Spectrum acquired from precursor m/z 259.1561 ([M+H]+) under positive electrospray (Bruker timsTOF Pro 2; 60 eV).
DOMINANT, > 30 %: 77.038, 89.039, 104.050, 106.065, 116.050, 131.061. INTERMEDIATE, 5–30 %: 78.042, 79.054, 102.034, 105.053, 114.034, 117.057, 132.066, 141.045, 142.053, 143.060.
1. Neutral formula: C14H18N4O
2. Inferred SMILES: CCC(C)NC(=O)Nc1cnn(-c2ccccc2)c1
